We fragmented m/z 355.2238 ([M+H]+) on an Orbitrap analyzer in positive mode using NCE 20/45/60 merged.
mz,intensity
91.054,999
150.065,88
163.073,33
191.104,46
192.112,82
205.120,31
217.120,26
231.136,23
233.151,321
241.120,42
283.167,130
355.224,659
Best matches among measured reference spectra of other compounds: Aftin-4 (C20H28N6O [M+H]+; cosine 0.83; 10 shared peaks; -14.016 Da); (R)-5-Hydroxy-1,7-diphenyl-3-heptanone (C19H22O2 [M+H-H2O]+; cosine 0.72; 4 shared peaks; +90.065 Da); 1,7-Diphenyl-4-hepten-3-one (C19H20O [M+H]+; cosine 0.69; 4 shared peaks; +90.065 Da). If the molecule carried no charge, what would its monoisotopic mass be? 354.2168. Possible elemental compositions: C19H34N2S2 (+0.5 ppm), C19H26N6O (-0.8 ppm), C24H28F2 (+1.7 ppm), C16H35FN2OS2 (-2.7 ppm), C14H26F4N6 (+2.9 ppm); 18 CHNOPSFCl formulas within 5 ppm. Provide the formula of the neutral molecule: C19H26N6O. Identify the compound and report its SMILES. CCCn1cnc2c(NCc3ccccc3)nc(NC(CC)CO)nc21. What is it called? Ca2+ channel agonist 1.
